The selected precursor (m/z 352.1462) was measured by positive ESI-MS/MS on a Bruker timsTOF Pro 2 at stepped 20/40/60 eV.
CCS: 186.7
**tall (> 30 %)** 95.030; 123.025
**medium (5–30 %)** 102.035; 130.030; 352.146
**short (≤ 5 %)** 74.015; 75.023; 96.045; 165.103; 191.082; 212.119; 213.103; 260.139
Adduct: [M+H]+
Formula: C20H18FN3O2
Smiles: N#Cc1cccc(C(=O)N2CCC(NC(=O)c3ccc(F)cc3)CC2)c1
